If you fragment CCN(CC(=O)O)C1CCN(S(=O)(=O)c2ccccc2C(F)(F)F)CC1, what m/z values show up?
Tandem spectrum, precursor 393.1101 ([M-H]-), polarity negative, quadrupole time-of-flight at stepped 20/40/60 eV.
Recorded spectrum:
DOMINANT (30-100%) at m/z 145.0270 [C7H4F3-],393.1105 [C16H20F3N2O4S-].
INTERMEDIATE (5-30%) at m/z 160.0376,208.9893 [C7H4F3O2S-],223.9999 [C7H5F3NO2S-],349.1214 [C15H20F3N2O2S-].
MINOR (0-5%) at m/z 63.9639 [O2S-].
